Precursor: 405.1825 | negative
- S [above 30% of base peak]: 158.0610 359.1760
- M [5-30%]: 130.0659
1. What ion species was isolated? [M+HCOO]-
2. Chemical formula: C23H24N2O2
3. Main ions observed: 359.1760 C23H23N2O2-; 158.0610 C10H8NO-; 130.0659 C9H8N-
4. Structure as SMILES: Cc1cccc(C2(NC(=O)c3cn(C)c(=O)c4ccccc34)CCCC2)c1
5. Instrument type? Bruker timsTOF Pro 2
6. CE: 40 eV
7. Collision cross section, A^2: 211.9
